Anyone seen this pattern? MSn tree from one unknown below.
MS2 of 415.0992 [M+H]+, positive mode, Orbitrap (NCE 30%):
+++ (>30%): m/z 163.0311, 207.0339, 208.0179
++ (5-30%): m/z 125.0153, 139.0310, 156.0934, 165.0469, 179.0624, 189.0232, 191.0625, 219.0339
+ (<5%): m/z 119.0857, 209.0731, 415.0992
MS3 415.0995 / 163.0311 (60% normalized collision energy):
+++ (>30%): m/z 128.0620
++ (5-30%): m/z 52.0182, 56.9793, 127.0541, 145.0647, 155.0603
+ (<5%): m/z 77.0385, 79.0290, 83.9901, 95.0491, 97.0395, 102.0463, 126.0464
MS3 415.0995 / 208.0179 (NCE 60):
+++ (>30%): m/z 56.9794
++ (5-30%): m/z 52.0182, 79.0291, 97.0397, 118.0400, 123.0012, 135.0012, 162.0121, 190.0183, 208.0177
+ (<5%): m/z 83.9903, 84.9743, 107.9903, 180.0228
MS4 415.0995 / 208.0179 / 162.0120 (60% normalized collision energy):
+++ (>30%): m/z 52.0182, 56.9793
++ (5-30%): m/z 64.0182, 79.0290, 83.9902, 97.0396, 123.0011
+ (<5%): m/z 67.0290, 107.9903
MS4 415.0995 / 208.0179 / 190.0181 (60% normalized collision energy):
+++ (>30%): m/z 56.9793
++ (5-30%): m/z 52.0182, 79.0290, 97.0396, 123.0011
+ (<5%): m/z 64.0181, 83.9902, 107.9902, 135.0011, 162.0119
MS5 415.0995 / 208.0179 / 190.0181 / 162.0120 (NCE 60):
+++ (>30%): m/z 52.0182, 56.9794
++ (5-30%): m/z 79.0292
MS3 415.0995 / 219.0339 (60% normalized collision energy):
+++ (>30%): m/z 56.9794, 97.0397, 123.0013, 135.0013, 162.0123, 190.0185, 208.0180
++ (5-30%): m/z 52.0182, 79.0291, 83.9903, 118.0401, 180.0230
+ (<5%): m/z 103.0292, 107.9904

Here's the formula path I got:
C20H20ClN4O2S+, minus C10H12N4O2S gives C10H8Cl+
C20H20ClN4O2S+, minus C11H13ClO gives C9H7N4OS+
1. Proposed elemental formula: C20H19ClN4O2S
2. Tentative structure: c1cc(Cl)cc(C2(CNC(=O)c3csc(-c4cnccn4)n3)CCOCC2)c1
